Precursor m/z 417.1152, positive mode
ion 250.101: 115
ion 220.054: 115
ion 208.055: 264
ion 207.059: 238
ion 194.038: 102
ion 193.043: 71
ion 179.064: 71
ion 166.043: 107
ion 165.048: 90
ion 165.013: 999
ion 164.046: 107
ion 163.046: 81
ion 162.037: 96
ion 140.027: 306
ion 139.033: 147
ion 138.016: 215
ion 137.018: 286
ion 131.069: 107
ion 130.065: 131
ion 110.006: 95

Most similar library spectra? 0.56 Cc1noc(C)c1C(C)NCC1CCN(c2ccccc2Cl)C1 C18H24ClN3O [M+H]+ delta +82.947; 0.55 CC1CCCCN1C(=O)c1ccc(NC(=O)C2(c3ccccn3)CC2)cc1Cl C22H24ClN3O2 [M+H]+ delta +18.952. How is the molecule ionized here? [M+H]+. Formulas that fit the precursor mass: C20H21ClN4O2S (+1.3 ppm), C10H13F5N10O3 (-3.1 ppm), C11H25N6O5PS2 (+3.3 ppm), C13H23ClF5N2O3P (+5.8 ppm), C20H20N2O6S (+8.9 ppm); 235 CHNOPSFCl formulas within 10 ppm. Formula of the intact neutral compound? C20H21ClN4O2S. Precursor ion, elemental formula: C20H22ClN4O2S+. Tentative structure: CC(C)c1nn(C)c2sc(C(=O)NC3CCN(c4ccccc4Cl)C3=O)cc12. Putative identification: N-[1-(2-chlorophenyl)-2-oxopyrrolidin-3-yl]-1-methyl-3-(propan-2-yl)-1H-thieno[2,3-c]pyrazole-5-carboxamide. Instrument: Bruker timsTOF Pro 2. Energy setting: 60 eV. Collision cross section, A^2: 211.1.
